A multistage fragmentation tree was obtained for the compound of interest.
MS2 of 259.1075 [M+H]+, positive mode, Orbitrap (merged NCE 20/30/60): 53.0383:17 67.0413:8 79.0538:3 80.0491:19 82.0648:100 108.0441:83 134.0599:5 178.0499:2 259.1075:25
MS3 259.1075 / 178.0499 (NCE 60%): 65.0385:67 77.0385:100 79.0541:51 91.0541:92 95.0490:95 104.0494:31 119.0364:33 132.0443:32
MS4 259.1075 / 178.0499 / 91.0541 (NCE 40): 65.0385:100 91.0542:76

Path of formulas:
C14H15N2O3+, minus C5H7N gives C9H8NO3+, minus C2HNO3 gives C7H7+
Q: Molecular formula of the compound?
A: C14H14N2O3
Q: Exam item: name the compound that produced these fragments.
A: 2-methyl-4-(1-methyl-1H-pyrrole-2-amido)benzoic acid
Q: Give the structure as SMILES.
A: c1ccc(C(=O)Nc2ccc(C(=O)O)c(C)c2)n1C
